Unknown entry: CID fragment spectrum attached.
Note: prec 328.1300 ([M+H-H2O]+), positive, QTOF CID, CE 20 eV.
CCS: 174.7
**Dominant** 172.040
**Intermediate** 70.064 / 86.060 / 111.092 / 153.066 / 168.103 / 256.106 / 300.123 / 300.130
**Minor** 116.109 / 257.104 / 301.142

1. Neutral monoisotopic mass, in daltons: 345.1325
2. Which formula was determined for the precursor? C17H18N3O4+
3. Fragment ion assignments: 256.106 C14H14N3O2+; 172.040 C10H6NO2+; 153.066 C7H9N2O2+; 111.092 C6H11N2+; 86.060 C4H8NO+
4. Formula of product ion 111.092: C6H11N2+
5. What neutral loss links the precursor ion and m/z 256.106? C3H4O2
6. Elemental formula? C17H19N3O5
7. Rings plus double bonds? 10
8. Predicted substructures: carboxylic acid; amide; benzene ring
9. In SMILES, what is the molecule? CC(=O)NCCN(C(=O)c1ccc(-c2cnco2)cc1)C(C)C(=O)O
